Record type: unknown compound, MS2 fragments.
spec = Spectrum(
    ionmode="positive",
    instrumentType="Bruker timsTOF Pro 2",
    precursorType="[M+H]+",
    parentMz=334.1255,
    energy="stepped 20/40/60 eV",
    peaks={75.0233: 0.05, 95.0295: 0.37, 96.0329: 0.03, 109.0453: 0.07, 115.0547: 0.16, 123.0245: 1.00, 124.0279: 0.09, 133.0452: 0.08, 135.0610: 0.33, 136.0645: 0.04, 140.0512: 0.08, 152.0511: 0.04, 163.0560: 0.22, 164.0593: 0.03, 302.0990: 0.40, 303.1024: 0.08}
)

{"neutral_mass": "333.1176", "precursor_ion": "C18H18F2NO3+", "fragments": "302.0990 C17H14F2NO2+; 135.0610 C9H8F+; 133.0452 C9H6F+; 123.0245 C7H4FO+; 115.0547 C9H7+; 109.0453 C7H6F+; 95.0295 C6H4F+; 75.0233 C6H3+", "neutral_losses": "CH4O (methanol) to 302.0990", "diagnostic_ions": "109.0453 = fluorobenzyl", "formula": "C18H17F2NO3", "rdbe": "10", "groups": "ester, amide, methoxy, benzene ring, aryl fluoride", "name": "methyl 3-[(4-fluorophenyl)formamido]-2-[(4-fluorophenyl)methyl]propanoate", "smiles": "COC(=O)C(CNC(=O)c1ccc(F)cc1)Cc1ccc(F)cc1"}
